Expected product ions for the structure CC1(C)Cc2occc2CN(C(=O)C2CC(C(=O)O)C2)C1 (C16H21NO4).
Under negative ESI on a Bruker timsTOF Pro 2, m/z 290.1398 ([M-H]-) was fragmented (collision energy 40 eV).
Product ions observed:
tall, > 30 %: [152.1074 [C9H14NO-]; 290.1407 [C16H20NO4-]]
medium, 5–30 %: [108.0447 [C6H6NO-]; 120.0442 [C7H6NO-]; 120.0579 [C8H8O-]; 124.0404 [C6H6NO2-]; 135.0802 [C9H11O-]; 164.1057; 200.1086 [C13H14NO-]; 272.1289 [C16H18NO3-]]
short, ≤ 5 %: [131.0375 [C8H5NO-]]
CCS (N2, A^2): 190.9
